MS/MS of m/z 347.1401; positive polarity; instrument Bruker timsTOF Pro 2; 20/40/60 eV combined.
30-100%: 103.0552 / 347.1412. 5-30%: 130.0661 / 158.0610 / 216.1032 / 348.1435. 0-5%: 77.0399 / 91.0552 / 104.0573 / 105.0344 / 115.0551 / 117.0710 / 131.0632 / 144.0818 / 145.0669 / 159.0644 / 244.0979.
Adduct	[M+H]+
Neutral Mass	346.1317
Formula	C21H18N2O3
Precursor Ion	C21H19N2O3+
Fragments	158.0610 C10H8NO+, 145.0669 C10H9O+, 130.0661 C9H8N+, 117.0710 C9H9+, 103.0552 C8H7+, 77.0399 C6H5+
Groups	imide; benzene ring
Smiles	C(c1coc(-c2ccccc2)n1)N1C(=O)CC(C)(c2ccccc2)C1=O
